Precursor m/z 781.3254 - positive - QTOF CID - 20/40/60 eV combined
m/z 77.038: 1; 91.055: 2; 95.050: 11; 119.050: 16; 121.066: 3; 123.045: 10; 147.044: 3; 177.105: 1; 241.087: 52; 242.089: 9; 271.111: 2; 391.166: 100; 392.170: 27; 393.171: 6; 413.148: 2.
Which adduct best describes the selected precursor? [2M+H]+
Neutral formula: C23H22N2O4
Q: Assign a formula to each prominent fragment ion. 391.166 C23H23N2O4+; 241.087 C15H13O3+; 119.050 C8H7O+
Report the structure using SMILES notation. CC(=O)Nc1ccc(NC(=O)c2ccccc2OCCOc2ccccc2)cc1
